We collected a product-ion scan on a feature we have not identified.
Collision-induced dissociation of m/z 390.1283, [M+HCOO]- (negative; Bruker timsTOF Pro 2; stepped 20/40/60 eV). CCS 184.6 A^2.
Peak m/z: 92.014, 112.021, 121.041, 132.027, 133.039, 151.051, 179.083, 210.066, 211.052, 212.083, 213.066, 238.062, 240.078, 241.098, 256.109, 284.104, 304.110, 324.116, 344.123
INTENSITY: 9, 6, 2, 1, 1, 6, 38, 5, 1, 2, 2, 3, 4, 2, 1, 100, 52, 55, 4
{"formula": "C15H18F3N3O3", "smiles": "CCOc1nc(C)ccc1C(=O)N1CC(C(N)=O)C(C(F)(F)F)C1", "name": "(3S,4S)-1-(2-ethoxy-6-methylpyridine-3-carbonyl)-4-(trifluoromethyl)pyrrolidine-3-carboxamide"}
